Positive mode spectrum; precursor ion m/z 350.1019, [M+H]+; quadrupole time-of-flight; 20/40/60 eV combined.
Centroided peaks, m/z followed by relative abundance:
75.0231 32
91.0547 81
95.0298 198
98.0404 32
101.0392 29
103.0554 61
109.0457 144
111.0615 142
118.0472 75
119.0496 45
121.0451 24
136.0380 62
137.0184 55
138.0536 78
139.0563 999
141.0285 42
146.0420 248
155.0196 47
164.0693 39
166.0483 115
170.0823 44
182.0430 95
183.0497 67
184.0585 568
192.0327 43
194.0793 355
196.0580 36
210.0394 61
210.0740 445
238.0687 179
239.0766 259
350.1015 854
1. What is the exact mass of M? 349.0937
2. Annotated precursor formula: C15H16F4NO4+
3. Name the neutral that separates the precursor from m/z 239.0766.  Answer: C6H4FO
4. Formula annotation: C15H15F4NO4
5. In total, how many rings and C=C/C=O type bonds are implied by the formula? 7
6. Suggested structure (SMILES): CC(Oc1cccc(F)c1)C(=O)N1CCC(C(=O)O)(C(F)(F)F)C1
7. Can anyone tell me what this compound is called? 1-[2-(3-fluorophenoxy)propanoyl]-3-(trifluoromethyl)pyrrolidine-3-carboxylic acid
